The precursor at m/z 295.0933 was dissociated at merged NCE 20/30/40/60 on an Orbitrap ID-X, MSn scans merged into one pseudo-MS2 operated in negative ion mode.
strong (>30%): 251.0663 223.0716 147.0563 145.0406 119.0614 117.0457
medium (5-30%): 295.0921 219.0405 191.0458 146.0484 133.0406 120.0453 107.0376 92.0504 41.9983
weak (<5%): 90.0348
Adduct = [M-H]-
Neutral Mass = 296.1008
Candidate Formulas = C13H16N2O6 (-0.9 ppm), C16H21ClOS (+1.4 ppm), C7H17FN8S2 (+1.4 ppm), C12H22FO3PS (-1.9 ppm), C9H13ClN10 (-2.5 ppm); 19 CHNOPSFCl formulas within 5 ppm
Formula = C13H16N2O6
Precursor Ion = C13H15N2O6-
Class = Benzoic acids and derivatives
Smiles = COC(=O)C(NC(=O)c1cccc(NC=O)c1O)C(C)O
Name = N--Formylantimycic acid methyl ester
